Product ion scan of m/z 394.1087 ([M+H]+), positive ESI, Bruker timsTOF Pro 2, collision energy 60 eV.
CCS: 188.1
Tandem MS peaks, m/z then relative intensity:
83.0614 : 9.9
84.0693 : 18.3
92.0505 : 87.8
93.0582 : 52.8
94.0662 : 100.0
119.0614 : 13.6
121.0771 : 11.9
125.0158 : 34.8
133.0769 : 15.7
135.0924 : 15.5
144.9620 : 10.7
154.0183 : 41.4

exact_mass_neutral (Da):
393.1011
Formula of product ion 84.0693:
C4H8N2+
Neutral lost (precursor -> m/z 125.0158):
C12H16ClN3O2
MolecularFormula:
C19H21Cl2N3O2
Annotated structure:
CC(Oc1cccc(Cl)c1Cl)C(=O)N1CCN(Cc2cccnc2)CC1
Record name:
2-(2,3-dichlorophenoxy)-1-{4-[(pyridin-3-yl)methyl]piperazin-1-yl}propan-1-one
